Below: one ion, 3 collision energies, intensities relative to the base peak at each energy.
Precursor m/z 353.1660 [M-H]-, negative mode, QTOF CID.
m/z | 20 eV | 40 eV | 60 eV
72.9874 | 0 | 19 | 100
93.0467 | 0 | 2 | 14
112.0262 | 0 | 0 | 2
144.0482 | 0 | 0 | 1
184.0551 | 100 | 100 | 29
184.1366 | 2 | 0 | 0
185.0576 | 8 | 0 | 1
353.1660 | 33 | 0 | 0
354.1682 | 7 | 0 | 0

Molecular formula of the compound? C16H26N4O3S
Which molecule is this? 1-[(1-hydroxycycloheptyl)methyl]-3-[5-(oxan-4-yl)-1,3,4-thiadiazol-2-yl]urea
Structure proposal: O=C(NCC1(O)CCCCCC1)Nc1nnc(C2CCOCC2)s1
